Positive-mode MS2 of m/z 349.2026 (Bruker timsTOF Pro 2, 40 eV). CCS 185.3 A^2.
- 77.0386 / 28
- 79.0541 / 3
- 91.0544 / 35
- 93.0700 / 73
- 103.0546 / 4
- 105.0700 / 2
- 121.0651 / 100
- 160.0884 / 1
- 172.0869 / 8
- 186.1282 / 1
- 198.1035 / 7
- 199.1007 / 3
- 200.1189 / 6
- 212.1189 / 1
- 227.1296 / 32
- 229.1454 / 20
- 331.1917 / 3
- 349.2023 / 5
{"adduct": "[M+H]+", "neutral_mass": "348.1950", "formula": "C21H24N4O", "smiles": "OCc1ccc(CN2CCCC(c3n[nH]c(-c4ccccc4)n3)C2)cc1"}
